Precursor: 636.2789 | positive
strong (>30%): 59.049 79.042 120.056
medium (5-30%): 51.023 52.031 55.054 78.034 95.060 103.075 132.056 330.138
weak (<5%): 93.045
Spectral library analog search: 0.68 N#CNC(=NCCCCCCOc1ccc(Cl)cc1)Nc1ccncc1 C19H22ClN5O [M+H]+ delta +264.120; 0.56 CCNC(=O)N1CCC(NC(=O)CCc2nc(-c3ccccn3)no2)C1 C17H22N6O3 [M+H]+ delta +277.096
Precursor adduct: [M]+
Proposed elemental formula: C30H43ClN5O8+
If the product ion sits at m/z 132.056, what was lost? C23H37ClN2O8
Any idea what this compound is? Teglarinad
Suggested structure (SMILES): COCCOCCOCCOCCOC(=O)OC[n+]1ccc(NC(=NCCCCCCOc2ccc(Cl)cc2)NC#N)cc1
Which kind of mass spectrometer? Orbitrap ID-X, MSn scans merged into one pseudo-MS2
Which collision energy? NCE 20/40/45/60 merged
